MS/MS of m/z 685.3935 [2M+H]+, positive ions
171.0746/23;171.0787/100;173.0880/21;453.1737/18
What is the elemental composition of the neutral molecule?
C20H26N2O3
Can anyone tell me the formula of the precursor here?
C40H53N4O6+
Can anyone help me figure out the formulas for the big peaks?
171.0787 C12H11O+
Notes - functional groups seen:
methoxy; urea; benzene ring
Structure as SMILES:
c1cccc2ccc(OC)c(CNC(=O)NCC3CCCC(C)O3)c12
Instrument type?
Bruker timsTOF Pro 2
Collision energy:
60 eV
Collision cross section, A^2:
249.4
